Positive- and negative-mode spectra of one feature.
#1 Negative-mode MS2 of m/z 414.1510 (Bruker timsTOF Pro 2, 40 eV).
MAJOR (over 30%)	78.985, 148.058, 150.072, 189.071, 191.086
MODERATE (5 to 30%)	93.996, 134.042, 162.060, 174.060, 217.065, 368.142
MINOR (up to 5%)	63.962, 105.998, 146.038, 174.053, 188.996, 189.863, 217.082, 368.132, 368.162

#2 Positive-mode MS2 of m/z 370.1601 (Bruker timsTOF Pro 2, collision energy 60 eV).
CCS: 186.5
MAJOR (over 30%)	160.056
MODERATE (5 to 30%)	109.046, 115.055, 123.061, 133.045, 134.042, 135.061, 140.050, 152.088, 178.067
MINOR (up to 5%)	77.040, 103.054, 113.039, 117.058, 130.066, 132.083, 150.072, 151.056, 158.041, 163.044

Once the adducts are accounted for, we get 369.1528 from 414.1510 as [M+HCOO]-, 369.1528 from 370.1601 as [M+H]+.
formula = C17H24FN3O3S
fragments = from the [M+HCOO]- precursor, 191.086 C7H15N2O2S-, 189.071 C7H13N2O2S-, 150.072 C9H9FN-, 148.058 C9H7FN-, 78.985 CH3O2S-
name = 6-fluoro-N-[(1-methanesulfonylpiperidin-4-yl)methyl]-1,2,3,4-tetrahydroisoquinoline-2-carboxamide
smiles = CS(=O)(=O)N1CCC(CNC(=O)N2CCc3cc(F)ccc3C2)CC1
